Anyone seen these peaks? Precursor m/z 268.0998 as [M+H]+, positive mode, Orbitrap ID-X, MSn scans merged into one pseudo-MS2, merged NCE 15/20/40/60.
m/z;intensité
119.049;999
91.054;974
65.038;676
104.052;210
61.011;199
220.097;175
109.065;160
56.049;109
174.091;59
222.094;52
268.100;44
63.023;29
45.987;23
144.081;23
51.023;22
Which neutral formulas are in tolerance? C11H19F2NS2 (-0.7 ppm), C13H17NO3S (-1.5 ppm), C14H10FN5 (+1.9 ppm), C10H15F2NO5 (+2.6 ppm), C13H15ClFN3 (-5.0 ppm); 8 CHNOPSFCl formulas within 5 ppm. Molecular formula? C13H17NO3S. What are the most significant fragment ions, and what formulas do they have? 222.094 C12H16NOS+; 220.097 C12H14NO3+; 174.091 C11H12NO+; 119.049 C8H7O+; 104.052 C4H10NS+; 91.054 C7H7+; 61.011 C2H5S+; 56.049 C3H6N+. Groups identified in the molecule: carboxylic acid, amide, thioether, benzene ring. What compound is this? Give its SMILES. CSCCC(NC(=O)c1ccc(C)cc1)C(=O)O.
